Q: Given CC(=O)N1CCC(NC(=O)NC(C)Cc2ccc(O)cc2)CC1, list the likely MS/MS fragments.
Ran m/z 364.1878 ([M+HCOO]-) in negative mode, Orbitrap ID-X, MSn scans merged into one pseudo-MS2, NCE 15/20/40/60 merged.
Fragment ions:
41.998(37) = CNO-|44.998(24)|58.030(3) = C2H4NO-|106.042(16) = C7H6O-|132.058(4) = C9H8O-|133.066(30) = C9H9O-|150.092(47) = C9H12NO-|184.109(5) = C8H14N3O2-|318.182(100) = C17H24N3O3-
